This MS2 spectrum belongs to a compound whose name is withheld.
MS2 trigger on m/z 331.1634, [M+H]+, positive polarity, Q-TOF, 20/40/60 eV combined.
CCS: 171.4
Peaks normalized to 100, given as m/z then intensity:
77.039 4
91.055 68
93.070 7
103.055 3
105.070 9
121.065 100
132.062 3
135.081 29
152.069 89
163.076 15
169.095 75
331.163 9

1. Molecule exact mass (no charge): 330.1555
2. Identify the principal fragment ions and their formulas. 169.095 C6H12F3N2+, 163.076 C10H11O2+, 152.069 C6H9F3N+, 135.081 C9H11O+, 121.065 C8H9O+, 105.070 C8H9+, 93.070 C7H9+, 91.055 C7H7+
3. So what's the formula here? C16H21F3N2O2
4. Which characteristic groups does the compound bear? amide, methoxy, primary amine, benzene ring, piperidine, trifluoromethyl
5. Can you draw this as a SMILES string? COc1ccccc1CCC(=O)N1CC(N)CCC1C(F)(F)F
6. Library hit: 1-[5-amino-2-(trifluoromethyl)piperidin-1-yl]-3-(2-methoxyphenyl)propan-1-one
